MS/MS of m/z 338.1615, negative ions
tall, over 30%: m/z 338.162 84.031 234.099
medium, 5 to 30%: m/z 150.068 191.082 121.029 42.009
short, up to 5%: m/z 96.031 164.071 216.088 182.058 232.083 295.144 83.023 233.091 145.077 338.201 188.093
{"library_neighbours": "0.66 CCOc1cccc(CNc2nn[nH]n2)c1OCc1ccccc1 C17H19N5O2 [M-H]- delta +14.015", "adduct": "[M-H]-", "formula": "C18H21N5O2", "groups": "benzene ring", "smiles": "CCOc1cccc(CNc2nn[nH]n2)c1OCc1ccc(C)cc1", "instrument": "Orbitrap ID-X", "collision_energy": "NCE 20"}
